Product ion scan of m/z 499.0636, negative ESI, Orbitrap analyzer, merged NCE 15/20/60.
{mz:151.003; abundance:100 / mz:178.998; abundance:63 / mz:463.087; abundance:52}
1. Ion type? [M+Cl]-
2. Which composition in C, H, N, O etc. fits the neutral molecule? C21H20O12
3. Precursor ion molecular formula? C21H20ClO12-
4. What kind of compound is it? Flavonoids / Flavonoid glycosides
5. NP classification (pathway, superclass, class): Shikimates and Phenylpropanoids / Flavonoids
6. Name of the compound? quercetin-3'-glucoside
7. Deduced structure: O=c1c(O)c(-c2ccc(O)c(OC3OC(CO)C(O)C(O)C3O)c2)oc2cc(O)cc(O)c12
8. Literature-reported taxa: Gossypium hirsutum, Gossypium arboreum
